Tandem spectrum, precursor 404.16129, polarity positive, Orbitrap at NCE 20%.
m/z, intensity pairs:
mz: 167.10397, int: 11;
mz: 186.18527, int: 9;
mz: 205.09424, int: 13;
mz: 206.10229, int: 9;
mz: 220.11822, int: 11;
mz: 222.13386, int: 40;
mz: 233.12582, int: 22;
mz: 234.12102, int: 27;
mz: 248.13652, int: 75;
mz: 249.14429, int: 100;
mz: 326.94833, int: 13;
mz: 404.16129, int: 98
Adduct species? [M+H]+
Neutral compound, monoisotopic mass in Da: 403.1539
Which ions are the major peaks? 248.13652 C9H14N9+, 234.12102 C8H12N9+, 233.12582 C9H13N8+, 206.10229 C7H10N8+, 205.09424 C7H9N8+
Deduce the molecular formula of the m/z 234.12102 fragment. C8H12N9+
Neutral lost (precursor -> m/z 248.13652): C7H8O2S
Which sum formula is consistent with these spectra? C16H21N9O2S
Moieties: sulfonamide; benzene ring
Give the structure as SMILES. Cc1ccc(S(=O)(=O)N(c2nc(N(C)C)nc(N(C)C)n2)n2cnnc2)cc1
